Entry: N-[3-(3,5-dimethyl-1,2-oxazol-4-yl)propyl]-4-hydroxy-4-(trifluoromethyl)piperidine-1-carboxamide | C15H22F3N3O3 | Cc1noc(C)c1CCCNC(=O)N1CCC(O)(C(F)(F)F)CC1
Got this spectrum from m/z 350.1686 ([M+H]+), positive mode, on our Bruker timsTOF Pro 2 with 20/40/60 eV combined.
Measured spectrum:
# Product m/z,Rel. Int.
103.0360,4
112.0563,2
115.0361,3
132.0627,19
152.0688,29
155.1186,4
170.0798,100
181.0983,6
196.0587,19
350.1694,34
